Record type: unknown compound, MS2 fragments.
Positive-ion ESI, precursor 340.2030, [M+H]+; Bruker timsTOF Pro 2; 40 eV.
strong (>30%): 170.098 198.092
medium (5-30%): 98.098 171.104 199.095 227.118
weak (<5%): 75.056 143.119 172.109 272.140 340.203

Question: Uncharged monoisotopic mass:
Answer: 339.1947
Question: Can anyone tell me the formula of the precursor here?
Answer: C20H26N3O2+
Question: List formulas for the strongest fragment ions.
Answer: 227.118 C14H15N2O+; 198.092 C13H12NO+; 170.098 C12H12N+; 143.119 C7H15N2O+; 98.098 C6H12N+
Question: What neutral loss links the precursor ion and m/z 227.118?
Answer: C6H11NO
Question: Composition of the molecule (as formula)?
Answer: C20H25N3O2
Question: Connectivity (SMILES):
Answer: Cc1nc2ccccc2c(C)c1CC(=O)N(CC(N)=O)C1CCCC1
Question: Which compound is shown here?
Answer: N-(carbamoylmethyl)-N-cyclopentyl-2-(2,4-dimethylquinolin-3-yl)acetamide
